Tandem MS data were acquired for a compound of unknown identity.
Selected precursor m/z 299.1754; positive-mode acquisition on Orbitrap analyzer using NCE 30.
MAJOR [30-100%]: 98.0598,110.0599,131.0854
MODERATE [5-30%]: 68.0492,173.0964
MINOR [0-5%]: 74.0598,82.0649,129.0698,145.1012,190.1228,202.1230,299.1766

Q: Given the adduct [M+H]+, what is the neutral mass? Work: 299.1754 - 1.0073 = 298.1681 Da.
Note: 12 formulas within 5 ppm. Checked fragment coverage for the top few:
C18H22N2O2 0.0 ppm, 100%
C8H20F2N8O2 +1.3 ppm, 78%
C15H23FN2O3 -3.8 ppm, 93%
The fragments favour C18H22N2O2 (0.0 ppm; RDBE 9).
Peak-by-peak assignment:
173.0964 C12H13O+, loss of C6H10N2O
131.0854 C10H11+, loss of C8H12N2O2
110.0599 C6H8NO+, loss of C12H15NO
98.0598 C5H8NO+, loss of C13H15NO
68.0492 C4H6N+, loss of C14H17NO2
Pretty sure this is N(Cc1c(C)noc1C)C(=O)CC1CCCc2ccccc21 - formula checks out as C18H22N2O2.
